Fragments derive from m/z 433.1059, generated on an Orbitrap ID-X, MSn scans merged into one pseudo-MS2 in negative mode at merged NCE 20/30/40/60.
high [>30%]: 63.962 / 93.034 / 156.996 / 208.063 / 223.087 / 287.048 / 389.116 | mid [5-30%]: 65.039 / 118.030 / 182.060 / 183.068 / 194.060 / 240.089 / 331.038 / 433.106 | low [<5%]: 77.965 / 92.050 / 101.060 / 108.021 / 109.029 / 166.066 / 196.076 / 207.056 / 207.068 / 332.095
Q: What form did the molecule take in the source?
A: [M-H]-
Q: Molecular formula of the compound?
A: C20H22N2O7S
Q: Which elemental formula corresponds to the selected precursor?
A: C20H21N2O7S-
Q: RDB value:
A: 11
Q: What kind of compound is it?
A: Benzenoids > Benzene and substituted derivatives > Benzoic acids and derivatives
Q: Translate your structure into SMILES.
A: CC(C)(C)C(=O)Oc1ccc(S(=O)(=O)Nc2ccccc2C(=O)NCC(=O)O)cc1
Q: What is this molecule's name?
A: Sivelestat
